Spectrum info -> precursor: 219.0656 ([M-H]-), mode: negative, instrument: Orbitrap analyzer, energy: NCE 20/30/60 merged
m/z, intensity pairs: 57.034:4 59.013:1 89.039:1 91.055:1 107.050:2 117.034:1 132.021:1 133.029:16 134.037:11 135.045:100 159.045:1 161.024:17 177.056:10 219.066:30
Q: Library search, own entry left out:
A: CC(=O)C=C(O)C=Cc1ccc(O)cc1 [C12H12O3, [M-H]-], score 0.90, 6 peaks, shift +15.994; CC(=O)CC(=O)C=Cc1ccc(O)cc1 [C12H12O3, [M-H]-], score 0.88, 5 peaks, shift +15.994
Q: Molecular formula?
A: C12H12O4
Q: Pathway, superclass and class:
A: Shikimates and Phenylpropanoids / Diarylheptanoids / Linear diarylheptanoids
Q: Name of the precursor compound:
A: hispolon
Q: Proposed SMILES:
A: Oc1ccc(C=CC(O)=CC(C)=O)cc1O
Q: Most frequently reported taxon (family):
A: Hymenochaetaceae
